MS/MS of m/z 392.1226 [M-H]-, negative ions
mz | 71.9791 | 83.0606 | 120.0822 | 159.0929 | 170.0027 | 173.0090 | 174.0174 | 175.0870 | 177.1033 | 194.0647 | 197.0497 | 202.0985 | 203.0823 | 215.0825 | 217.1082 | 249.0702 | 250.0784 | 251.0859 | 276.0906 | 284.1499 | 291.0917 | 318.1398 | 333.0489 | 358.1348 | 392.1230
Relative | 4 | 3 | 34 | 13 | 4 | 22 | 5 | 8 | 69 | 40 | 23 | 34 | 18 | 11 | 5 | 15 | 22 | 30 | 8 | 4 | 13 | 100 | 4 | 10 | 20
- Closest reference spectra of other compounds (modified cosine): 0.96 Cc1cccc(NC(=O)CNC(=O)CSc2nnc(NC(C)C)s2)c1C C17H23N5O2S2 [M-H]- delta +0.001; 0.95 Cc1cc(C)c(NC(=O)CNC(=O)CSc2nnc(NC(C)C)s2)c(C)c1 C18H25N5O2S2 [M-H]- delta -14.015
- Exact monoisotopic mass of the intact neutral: 393.1293
- Which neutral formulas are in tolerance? C13H26ClF2N3O4S (-0.5 ppm), C17H23N5O2S2 (+1.4 ppm), C11H20ClN9O5 (+5.8 ppm), C11H19F4N5O6 (+6.9 ppm), C18H13F2N9 (+9.4 ppm); 141 CHNOPSFCl formulas within 10 ppm
- Proposed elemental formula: C17H23N5O2S2
- Product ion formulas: 251.0859 C12H15N2O2S-; 177.1033 C10H13N2O-; 120.0822 C8H10N-
- Structural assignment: Cc1cccc(C)c1NC(=O)CNC(=O)CSc1nnc(NC(C)C)s1
- MS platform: Bruker timsTOF Pro 2
- Collision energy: stepped 20/40/60 eV
- Collision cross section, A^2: 189.1
